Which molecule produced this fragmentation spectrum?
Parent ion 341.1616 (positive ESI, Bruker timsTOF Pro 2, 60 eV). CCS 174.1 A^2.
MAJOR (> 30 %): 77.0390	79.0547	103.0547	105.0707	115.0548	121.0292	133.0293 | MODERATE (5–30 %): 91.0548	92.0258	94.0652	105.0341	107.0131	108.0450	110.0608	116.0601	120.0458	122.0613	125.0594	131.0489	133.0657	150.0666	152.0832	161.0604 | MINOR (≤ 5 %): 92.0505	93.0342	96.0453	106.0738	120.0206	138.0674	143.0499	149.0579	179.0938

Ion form [M+H]+; neutral M computed as 341.1616 - 1.0073 = 340.1543.
Formula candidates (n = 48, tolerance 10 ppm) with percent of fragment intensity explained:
C15H21FN4O4 -1.1 ppm, 100%
C18H20N4O3 +2.3 ppm, 100%
C16H25N2O4P -2.6 ppm, 100%
C12H21N8O2P +5.3 ppm, 100%
Coverage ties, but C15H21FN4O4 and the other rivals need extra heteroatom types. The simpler C18H20N4O3 is right (+2.3 ppm; RDBE 11).
Subformula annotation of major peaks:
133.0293 C8H5O2+, loss of C10H16N4O
121.0292 C7H5O2+, loss of C11H16N4O
115.0548 C9H7+, loss of C9H14N4O3
105.0707 C8H9+, loss of C10H12N4O3
105.0341 C7H5O+, loss of C11H16N4O2; benzoyl
103.0547 C8H7+, loss of C10H14N4O3
91.0548 C7H7+, loss of C11H14N4O3
79.0547 C6H7+, loss of C12H14N4O3
77.0390 C6H5+, loss of C12H16N4O3; phenyl
Substructures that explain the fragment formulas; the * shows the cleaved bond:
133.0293 *COc1ccccc1C(*)=O
121.0292 *Oc1ccccc1C(*)=O
79.0547 *c1ccccc1*
77.0390 *c1ccccc1*
Assigned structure C=CCOc1ccccc1C(=O)N1CCC(c2cc(O)nc(N)n2)C1; molecular formula C18H20N4O3.
